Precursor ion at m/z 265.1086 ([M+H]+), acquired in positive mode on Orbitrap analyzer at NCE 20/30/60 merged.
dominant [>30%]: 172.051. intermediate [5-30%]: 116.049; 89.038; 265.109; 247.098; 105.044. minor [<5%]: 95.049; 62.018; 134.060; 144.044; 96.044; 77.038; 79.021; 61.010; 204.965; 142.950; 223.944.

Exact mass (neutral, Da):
264.1011
Annotated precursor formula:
C15H13N4O+
Which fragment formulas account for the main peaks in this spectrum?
247.098 C15H11N4+, 172.051 C9H6N3O+
What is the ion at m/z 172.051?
C9H6N3O+
What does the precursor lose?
H2O (water) to 247.098
Neutral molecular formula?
C15H12N4O
How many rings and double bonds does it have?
12
Contained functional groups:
amide, benzene ring, pyridine, pyrazole
Deduced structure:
O=C(Nc1ccccc1)c1cn[nH]c1-c1ccccn1
